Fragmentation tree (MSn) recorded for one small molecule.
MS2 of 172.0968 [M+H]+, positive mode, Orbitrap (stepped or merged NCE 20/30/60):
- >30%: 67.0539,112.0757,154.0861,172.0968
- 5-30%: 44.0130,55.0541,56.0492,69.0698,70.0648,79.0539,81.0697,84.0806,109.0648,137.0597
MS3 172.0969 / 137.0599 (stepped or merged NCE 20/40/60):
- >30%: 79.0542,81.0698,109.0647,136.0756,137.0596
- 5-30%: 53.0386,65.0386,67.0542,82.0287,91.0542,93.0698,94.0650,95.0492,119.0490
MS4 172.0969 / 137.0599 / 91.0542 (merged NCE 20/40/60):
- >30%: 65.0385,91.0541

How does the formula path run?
C8H14NO3+, minus H5NO gives C8H9O2+, minus CH2O2 gives C7H7+
Predicted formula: C8H13NO3
Best-matching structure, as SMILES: O=C(O)CC1CCCCC(=O)N1
Can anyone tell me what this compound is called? 2-(7-oxoazepan-2-yl)acetic acid
